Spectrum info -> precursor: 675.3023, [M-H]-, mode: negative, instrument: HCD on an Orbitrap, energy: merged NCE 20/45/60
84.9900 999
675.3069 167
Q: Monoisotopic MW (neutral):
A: 676.3097
Q: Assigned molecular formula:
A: C35H39F3N8O3
Q: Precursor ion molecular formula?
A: C35H38F3N8O3-
Q: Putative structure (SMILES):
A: CCc1cccc(CC)c1NC(=O)c1nn(C)c2c1CCc1cnc(Nc3ccc(C(=O)NC4CCN(C)CC4)cc3OC(F)(F)F)nc1-2
Q: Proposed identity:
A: NMS-P715
